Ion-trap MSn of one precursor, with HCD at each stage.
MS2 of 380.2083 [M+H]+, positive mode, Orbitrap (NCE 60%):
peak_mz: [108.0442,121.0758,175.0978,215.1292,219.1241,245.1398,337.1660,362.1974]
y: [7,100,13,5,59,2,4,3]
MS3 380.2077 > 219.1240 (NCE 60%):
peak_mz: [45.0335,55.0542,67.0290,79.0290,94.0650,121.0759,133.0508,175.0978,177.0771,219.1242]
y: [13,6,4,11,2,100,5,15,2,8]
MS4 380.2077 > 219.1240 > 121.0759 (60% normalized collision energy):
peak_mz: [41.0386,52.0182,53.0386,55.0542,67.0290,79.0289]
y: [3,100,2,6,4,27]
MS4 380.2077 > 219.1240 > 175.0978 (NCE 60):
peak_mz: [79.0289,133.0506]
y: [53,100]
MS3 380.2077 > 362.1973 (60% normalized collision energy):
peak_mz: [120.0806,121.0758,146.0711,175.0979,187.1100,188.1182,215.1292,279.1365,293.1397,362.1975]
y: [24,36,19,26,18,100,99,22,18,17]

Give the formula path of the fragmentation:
C21H26N5O2+ -(C10H11NO)-> C11H15N4O+ -(C2H4O)-> C9H11N4+
C21H26N5O2+ -(H2O)-> C21H24N5O+
Q: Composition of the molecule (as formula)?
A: C21H25N5O2
Q: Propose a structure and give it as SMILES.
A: CC(=O)c1ccc(N2CCN(C(=O)c3cc(N4CCCC4)ncn3)CC2)cc1
